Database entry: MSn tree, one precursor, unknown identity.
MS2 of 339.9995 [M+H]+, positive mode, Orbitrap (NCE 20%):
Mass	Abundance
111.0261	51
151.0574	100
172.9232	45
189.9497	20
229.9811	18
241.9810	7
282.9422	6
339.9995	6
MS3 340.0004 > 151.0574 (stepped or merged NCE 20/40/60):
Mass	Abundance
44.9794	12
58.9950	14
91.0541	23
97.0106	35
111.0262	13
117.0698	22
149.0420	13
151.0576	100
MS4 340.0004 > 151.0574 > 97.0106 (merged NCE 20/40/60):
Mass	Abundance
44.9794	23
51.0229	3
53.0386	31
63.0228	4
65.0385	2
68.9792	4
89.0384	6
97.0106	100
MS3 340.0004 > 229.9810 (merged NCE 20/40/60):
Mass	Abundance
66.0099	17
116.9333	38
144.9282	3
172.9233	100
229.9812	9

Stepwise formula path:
C14H15BrNO2S+ -(C5H4BrNO2)-> C9H11S+ -(C4H6)-> C5H5S+
C14H15BrNO2S+ -(C6H6S)-> C8H9BrNO2+
Give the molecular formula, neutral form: C14H14BrNO2S. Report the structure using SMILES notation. C1CC1N(CCc1cccs1)C(=O)c1ccc(Br)o1.
